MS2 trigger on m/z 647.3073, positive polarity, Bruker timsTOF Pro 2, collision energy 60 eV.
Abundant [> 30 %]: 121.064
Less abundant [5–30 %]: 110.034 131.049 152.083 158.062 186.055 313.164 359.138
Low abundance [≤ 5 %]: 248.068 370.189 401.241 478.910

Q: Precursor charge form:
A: [2M+Na]+
Q: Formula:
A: C17H20N4O2
Q: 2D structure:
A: CC(C)n1cc(NC(=O)N(C)Cc2cc3ccccc3o2)cn1
